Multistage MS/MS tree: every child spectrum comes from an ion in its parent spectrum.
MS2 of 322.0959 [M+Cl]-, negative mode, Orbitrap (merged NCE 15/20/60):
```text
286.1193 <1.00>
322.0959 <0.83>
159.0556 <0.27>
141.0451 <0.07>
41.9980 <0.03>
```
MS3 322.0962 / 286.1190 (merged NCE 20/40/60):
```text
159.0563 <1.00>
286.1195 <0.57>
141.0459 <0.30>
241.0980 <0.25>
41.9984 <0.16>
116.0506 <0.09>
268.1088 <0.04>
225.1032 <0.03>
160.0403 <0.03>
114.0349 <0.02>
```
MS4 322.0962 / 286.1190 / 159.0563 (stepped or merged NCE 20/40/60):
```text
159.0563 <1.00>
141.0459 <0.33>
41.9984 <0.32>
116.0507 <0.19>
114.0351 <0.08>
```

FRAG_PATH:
C15H17ClN3O3-, minus ClH gives C15H16N3O3-, minus C6H9NO2 gives C9H7N2O-
1. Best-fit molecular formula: C15H17N3O3
2. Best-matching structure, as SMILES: C1CC(O)(C(N)=O)CCN1C(=O)c1cccc2cc[nH]c12
